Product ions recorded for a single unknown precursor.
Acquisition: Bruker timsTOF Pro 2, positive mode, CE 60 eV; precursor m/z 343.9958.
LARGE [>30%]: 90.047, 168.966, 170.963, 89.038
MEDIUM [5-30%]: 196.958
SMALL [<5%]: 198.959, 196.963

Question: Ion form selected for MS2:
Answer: [M+H]+
Question: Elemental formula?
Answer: C13H14BrNO3S
Question: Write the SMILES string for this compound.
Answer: Cc1c(Br)cccc1C(=O)NC1(C(=O)O)CCSC1
Question: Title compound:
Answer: 3-(3-bromo-2-methylbenzamido)thiolane-3-carboxylic acid
